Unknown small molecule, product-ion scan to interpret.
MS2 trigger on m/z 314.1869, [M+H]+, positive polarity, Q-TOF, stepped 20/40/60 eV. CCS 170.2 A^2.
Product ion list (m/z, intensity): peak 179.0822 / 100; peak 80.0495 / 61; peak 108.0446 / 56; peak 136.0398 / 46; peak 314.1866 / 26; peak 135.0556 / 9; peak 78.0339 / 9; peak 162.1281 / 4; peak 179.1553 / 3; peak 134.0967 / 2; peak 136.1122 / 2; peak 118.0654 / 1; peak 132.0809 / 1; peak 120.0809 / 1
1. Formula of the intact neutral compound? C18H23N3O2
2. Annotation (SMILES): CCN(CCNC(=O)Cn1ccccc1=O)c1ccccc1C
